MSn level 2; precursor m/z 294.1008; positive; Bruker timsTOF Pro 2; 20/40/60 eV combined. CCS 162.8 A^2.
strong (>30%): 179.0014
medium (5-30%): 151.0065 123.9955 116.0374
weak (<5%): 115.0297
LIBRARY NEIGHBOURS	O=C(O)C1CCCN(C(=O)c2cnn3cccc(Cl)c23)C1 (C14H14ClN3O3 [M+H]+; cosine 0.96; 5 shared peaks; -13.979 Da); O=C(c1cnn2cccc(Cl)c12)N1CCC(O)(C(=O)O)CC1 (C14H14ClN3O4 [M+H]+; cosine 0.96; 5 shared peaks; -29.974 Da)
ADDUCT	[M+H]+
CANDIDATE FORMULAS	C14H16ClN3O2 (+1.4 ppm), C12H12FN5O3 (+3.8 ppm), C9H17Cl2N7 (+4.3 ppm), C20H11N3 (-6.1 ppm); 39 CHNOPSFCl formulas within 10 ppm
FORMULA	C14H16ClN3O2
FRAGMENTS	179.0014 C8H4ClN2O+; 151.0065 C7H4ClN2+; 116.0374 C7H4N2+
SMILES	CCOC1CC(NC(=O)c2cnn3cccc(Cl)c23)C1
